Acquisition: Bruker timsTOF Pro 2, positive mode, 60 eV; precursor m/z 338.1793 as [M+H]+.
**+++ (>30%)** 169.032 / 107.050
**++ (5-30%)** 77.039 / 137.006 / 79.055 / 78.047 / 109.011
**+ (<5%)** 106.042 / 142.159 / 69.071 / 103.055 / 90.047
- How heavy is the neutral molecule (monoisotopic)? 337.1712
- Peak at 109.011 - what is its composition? C6H5S+
- Which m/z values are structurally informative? 77.039 = phenyl
- Which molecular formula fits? C18H27NO3S
- Structural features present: amide, benzene ring, pyrrolidine
- Proposed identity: 2-(2-methanesulfonylphenyl)-1-[2-(3-methylbutyl)pyrrolidin-1-yl]ethan-1-one
- SMILES: CC(C)CCC1CCCN1C(=O)Cc1ccccc1S(C)(=O)=O
